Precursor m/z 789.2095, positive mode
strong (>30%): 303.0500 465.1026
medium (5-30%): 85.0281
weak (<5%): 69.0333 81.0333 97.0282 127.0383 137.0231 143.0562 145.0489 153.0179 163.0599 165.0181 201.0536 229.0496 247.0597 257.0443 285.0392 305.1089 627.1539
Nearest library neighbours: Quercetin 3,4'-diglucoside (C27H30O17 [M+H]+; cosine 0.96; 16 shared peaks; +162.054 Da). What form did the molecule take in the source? [M+H]+. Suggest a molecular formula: C33H40O22. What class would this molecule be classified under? Flavonoids. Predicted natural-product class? Shikimates and Phenylpropanoids; Flavonoids. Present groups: phenol, alcohol, glycoside, benzene ring. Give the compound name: Quercetin 3-O-beta-D-glucose-7-O-beta-D-gentiobioside. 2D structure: O=c1c(OC2OC(CO)C(O)C(O)C2O)c(-c2ccc(O)c(O)c2)oc2cc(OC3OC(COC4OC(CO)C(O)C(O)C4O)C(O)C(O)C3O)cc(O)c12. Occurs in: Gleditsia triacanthos. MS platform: Orbitrap ID-X. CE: merged NCE 15/20/60.
